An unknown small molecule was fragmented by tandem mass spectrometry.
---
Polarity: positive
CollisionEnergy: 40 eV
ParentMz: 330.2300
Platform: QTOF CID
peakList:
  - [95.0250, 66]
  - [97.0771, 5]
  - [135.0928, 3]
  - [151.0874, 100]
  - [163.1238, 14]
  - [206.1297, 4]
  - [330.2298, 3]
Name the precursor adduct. [M+H]+
What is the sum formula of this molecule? C18H27N5O
What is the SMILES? CCn1ccnc1C1CCCCN1C(=O)c1cnn(CC(C)C)c1
